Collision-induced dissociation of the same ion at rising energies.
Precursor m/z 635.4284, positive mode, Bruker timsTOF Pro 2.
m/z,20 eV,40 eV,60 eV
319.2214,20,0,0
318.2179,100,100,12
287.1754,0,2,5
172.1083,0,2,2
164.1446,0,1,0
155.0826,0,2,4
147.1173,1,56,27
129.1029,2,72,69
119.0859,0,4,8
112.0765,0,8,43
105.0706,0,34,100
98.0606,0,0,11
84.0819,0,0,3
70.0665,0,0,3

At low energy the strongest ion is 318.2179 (C18H28N3O2+), but at high energy 105.0706 (C8H9+) outgrows it.
ADDUCT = [2M+H]+
FRAGMENTS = 318.2179 C18H28N3O2+, 147.1173 C11H15+, 129.1029 C6H13N2O+, 112.0765 C6H10NO+, 105.0706 C8H9+, 98.0606 C5H8NO+
FORMULA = C18H27N3O2
SMILES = CC(C)Cc1ccccc1CNC(=O)NC1CCC(=O)N(C)C1
